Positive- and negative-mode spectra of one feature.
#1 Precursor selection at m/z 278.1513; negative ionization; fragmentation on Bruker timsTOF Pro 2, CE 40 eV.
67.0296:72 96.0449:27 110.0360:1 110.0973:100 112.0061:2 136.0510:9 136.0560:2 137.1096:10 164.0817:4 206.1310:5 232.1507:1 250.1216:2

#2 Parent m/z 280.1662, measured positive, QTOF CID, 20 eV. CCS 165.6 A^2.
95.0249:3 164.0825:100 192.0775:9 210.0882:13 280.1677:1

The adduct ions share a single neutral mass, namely 279.1586 from 278.1513 as [M-H]-; 279.1589 from 280.1662 as [M+H]+.
Q: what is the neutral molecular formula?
C14H21N3O3
Propose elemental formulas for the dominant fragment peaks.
from the [M-H]- precursor, 206.1310 C11H16N3O-; 137.1096 C8H13N2-; 136.0510 C6H6N3O-; 96.0449 C5H6NO-; 67.0296 C3H3N2-
Structure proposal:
CCC(CC)n1nccc1C(=O)NC1(C(=O)O)CCC1
